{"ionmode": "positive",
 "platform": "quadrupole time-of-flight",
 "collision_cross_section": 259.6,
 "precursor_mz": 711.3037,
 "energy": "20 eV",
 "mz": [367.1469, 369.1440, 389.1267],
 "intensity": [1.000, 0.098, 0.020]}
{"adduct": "[2M+Na]+", "formula": "C16H25FN2O3S"}
